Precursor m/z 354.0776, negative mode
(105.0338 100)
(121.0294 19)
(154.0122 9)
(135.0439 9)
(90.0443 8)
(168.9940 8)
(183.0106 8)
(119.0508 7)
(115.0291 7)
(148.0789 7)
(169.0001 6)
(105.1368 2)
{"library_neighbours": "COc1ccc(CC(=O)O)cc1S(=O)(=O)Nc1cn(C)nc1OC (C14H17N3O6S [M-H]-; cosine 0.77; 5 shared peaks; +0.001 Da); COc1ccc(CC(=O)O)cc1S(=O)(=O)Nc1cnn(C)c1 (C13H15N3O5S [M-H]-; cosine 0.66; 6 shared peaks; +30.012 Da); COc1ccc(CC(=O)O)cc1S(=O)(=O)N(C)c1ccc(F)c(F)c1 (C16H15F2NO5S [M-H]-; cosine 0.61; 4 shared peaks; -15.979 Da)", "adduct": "[M-H]-", "candidate_formulas": "C10H20ClF2NO8 (+0.9 ppm), C23H9N5 (-2.6 ppm), C14H17N3O6S (+3.0 ppm), C9H21ClF2N3O5P (-7.5 ppm), C19H17NO4S (-8.3 ppm); 108 CHNOPSFCl formulas within 10 ppm", "formula": "C14H17N3O6S", "smiles": "COc1ccc(S(=O)(=O)Nc2cn(C)nc2OC)cc1CC(=O)O", "instrument": "Bruker timsTOF Pro 2", "collision_energy": "60 eV", "ccs": "274.8"}
